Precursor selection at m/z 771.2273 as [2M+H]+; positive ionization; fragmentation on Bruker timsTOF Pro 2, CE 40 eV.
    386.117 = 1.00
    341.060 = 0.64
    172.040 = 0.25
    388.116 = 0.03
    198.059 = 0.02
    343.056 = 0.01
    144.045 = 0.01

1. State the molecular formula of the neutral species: C19H19N3O4S
2. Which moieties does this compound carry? amide; sulfonamide; benzene ring; pyridine
3. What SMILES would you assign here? CN(C)S(=O)(=O)c1ccccc1CNC(=O)c1cc(O)nc2ccccc12
4. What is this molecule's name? N-{[2-(dimethylsulfamoyl)phenyl]methyl}-2-hydroxyquinoline-4-carboxamide
